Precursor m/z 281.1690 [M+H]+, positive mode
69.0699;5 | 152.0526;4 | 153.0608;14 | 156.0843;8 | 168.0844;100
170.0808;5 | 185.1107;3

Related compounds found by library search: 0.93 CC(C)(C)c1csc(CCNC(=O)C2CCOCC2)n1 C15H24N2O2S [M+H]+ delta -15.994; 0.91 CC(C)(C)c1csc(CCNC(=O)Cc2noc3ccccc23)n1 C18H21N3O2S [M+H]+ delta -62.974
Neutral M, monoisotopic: 280.1609
Candidate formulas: C15H24N2OS (+2.8 ppm), C13H29O2PS (-3.1 ppm), C14H29ClOS (-3.7 ppm), C13H26FO3P (+4.9 ppm), C12H22F2N2O3 (+6.7 ppm); 16 CHNOPSFCl formulas within 10 ppm
Identify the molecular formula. C15H24N2OS
Major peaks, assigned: 168.0844 C9H14NS+, 156.0843 C8H14NS+, 153.0608 C8H11NS+
Functional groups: amide, thiazole
Give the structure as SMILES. CC(C)(C)c1csc(CCNC(=O)C2CCCC2)n1
Instrument: Bruker timsTOF Pro 2
CE: 40 eV
CCS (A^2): 168.7
